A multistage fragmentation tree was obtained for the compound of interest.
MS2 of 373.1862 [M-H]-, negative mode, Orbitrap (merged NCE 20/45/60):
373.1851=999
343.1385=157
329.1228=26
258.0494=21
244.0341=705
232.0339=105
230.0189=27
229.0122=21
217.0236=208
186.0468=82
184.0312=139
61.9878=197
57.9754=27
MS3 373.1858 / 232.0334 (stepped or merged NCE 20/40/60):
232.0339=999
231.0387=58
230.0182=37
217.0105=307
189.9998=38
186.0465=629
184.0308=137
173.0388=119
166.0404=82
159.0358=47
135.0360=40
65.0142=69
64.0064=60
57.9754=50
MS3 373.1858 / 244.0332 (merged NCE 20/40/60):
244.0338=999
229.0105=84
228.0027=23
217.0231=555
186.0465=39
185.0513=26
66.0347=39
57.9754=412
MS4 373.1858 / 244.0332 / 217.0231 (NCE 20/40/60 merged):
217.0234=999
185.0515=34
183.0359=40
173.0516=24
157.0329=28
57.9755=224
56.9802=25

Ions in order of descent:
C20H26FN4S-, minus C9H19N gives C11H7FN3S-
Candidate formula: C20H27FN4S. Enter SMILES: C(C)N(CC)CCCC(C)Nc1c(C#N)c(SC)nc2ccc(F)cc12.
